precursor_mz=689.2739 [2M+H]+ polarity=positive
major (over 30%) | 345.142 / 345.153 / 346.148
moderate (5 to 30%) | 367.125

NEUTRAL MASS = 344.1348
FORMULA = C16H19F3N2O3
INSTRUMENT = Bruker timsTOF Pro 2
COLLISION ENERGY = 20 eV
CCS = 237.1
